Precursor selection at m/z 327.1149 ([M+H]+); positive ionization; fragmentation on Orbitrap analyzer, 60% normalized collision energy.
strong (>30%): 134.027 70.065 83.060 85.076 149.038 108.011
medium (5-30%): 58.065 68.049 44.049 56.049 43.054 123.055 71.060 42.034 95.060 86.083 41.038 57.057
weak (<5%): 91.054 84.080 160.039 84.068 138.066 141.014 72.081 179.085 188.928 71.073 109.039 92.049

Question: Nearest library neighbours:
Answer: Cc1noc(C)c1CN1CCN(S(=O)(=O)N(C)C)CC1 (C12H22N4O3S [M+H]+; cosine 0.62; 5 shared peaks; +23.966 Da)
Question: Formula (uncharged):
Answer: C10H22N4O4S2
Question: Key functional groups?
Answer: sulfonamide, piperazine, pyrrolidine
Question: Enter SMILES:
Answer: CN(C)S(=O)(=O)N1CCN(S(=O)(=O)N2CCCC2)CC1
